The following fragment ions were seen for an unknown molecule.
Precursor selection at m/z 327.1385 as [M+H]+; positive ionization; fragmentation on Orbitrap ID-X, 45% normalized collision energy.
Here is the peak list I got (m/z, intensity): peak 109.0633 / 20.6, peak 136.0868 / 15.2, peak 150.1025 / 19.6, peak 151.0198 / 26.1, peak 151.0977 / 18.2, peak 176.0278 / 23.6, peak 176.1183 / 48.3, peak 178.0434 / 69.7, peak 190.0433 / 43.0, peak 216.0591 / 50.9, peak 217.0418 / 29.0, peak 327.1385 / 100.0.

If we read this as [M+H]+, the neutral should be 327.1385 - 1.0073 = 326.1312 Da.
Exam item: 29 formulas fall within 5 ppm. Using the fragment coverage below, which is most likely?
C16H18N6S -0.4 ppm, 100%
C10H17F3N6O3 -0.6 ppm, 79%
C11H21F2N4O3P -2.2 ppm, 79%
C13H19FN6OS -3.9 ppm, 100%
Rather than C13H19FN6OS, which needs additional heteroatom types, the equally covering C16H18N6S is selected (-0.4 ppm, RDBE 11).
Peak-by-peak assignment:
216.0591 C11H10N3S+, loss of C5H9N3
190.0433 C9H8N3S+, loss of C7H11N3
178.0434 C8H8N3S+, loss of C8H11N3
176.1183 C10H14N3+, loss of C6H5N3S
176.0278 C8H6N3S+, loss of C8H13N3
151.0198 C6H5N3S+, loss of C10H14N3
109.0633 C5H7N3+, loss of C11H12N3S
Note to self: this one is c1nc(N2CCC(c3nncn3C3CC3)CC2)c2ccsc2n1, C16H18N6S.
